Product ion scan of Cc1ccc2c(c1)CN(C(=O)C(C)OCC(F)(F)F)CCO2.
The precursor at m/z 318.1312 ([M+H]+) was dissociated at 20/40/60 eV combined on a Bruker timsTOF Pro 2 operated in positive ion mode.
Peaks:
(198.075 100)[C7H11F3NO2+]  (127.037 18)[C4H6F3O+]  (318.132 9)[C15H19F3NO3+]  (164.108 4)  (98.061 3)[C5H8NO+]
